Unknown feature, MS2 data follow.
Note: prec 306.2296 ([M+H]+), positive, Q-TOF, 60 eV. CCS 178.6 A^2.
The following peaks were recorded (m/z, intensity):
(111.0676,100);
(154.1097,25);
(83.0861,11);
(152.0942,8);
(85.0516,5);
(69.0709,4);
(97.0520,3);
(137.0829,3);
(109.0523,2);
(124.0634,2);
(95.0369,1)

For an [M+H]+ ion, the uncharged species has mass 306.2296 - 1.0073 = 305.2223 Da.
Entry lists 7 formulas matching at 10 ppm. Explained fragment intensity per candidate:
C13H28FN5O2 -1.2 ppm, 100%
C16H27N5O +2.5 ppm, 100%
C14H32N3O2P -2.9 ppm, 100%
C15H32ClN3O -3.5 ppm, 22%
Parsimony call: C16H27N5O (+2.5 ppm, RDBE 6) beats C13H28FN5O2, which covers the fragments equally but needs more heteroatom kinds.
Fragment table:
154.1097 C6H12N5+, loss of C10H16O
152.0942 C6H10N5+, loss of C10H18O
111.0676 C4H7N4+, loss of C12H21NO
97.0520 C3H5N4+, loss of C13H23NO
85.0516 C2H5N4+, loss of C14H23NO
83.0861 C6H11+, loss of C10H17N5O
69.0709 C5H9+, loss of C11H19N5O
Bond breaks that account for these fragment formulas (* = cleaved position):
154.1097 *N1CCN(c2nc[nH]n2)CC1
152.0942 *N1CCN(c2nc[nH]n2)CC1
85.0516 *N(*)c1nc[nH]n1
83.0861 *C(C)CC(*)(C)C
In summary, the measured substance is CC1CC(C(=O)N2CCN(c3nc[nH]n3)CC2)CC(C)(C)C1, of composition C16H27N5O.
